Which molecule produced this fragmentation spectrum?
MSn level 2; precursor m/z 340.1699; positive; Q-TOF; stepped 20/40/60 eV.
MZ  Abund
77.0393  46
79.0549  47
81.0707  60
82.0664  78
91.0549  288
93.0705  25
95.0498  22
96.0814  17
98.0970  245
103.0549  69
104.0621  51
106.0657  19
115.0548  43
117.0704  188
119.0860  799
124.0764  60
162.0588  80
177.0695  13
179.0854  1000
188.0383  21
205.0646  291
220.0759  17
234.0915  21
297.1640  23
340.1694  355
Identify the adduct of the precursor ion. [M+H]+. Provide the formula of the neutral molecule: C16H25N3O3S. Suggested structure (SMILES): CCc1ccccc1CNC(=O)N1CCC(CS(N)(=O)=O)CC1.
